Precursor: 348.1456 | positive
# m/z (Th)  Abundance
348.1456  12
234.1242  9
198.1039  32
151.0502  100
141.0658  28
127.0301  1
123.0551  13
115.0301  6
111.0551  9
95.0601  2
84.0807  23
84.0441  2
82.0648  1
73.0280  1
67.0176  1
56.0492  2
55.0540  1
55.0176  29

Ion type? [M+H]+. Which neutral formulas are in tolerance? C12H22F4N3O2P (-0.7 ppm), C16H21ClF3N3 (+2.1 ppm), C16H18FN5O3 (-3.0 ppm), C10H23ClFN5O5 (+3.3 ppm), C9H23FN5O6P (+3.8 ppm); 33 CHNOPSFCl formulas within 5 ppm. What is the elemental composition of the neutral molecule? C16H18FN5O3. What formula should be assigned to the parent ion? C16H19FN5O3+. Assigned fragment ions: 198.1039 C9H13FN3O+, 151.0502 C7H7N2O2+, 123.0551 C6H7N2O+, 84.0807 C5H10N+, 55.0176 C3H3O+. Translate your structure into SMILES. Cc1cc(=O)n(CC(=O)N2CCC(Oc3ncc(F)cn3)CC2)cn1. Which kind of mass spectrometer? Orbitrap ID-X. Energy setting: stepped or merged NCE 15/20/30/60.
